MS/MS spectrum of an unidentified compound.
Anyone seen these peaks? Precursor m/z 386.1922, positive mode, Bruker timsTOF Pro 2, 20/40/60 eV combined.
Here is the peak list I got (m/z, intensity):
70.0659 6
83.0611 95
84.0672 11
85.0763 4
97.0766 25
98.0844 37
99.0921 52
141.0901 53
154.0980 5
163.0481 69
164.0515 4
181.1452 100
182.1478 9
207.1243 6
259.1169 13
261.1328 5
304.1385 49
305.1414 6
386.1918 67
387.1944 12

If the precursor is [M+H]+, then M = 386.1922 - 1.0073 = 385.1849 Da.
Exam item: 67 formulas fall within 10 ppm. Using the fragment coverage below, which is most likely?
C15H29F2N3O4S +0.6 ppm, 97%
C16H22F3N7O +2.9 ppm, 98%
C18H28FN3O3S +3.6 ppm, 98%
Fragment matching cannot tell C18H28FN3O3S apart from C16H22F3N7O; the correct formula is C16H22F3N7O (+2.9 ppm, RDBE 8).
With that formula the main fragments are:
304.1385 C12H17F3N5O+, loss of C4H6N2
181.1452 C9H17N4+, loss of C7H6F3N3O
163.0481 C6H6F3N2+, loss of C10H17N5O
99.0921 C5H11N2+, loss of C11H12F3N5O
98.0844 C5H10N2+, loss of C11H13F3N5O
97.0766 C5H9N2+, loss of C11H14F3N5O
83.0611 C4H7N2+, loss of C12H16F3N5O
Match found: C16H22F3N7O / CN1CCN(C(=O)NCc2cn(C)nc2C(F)(F)F)CC1c1nccn1C
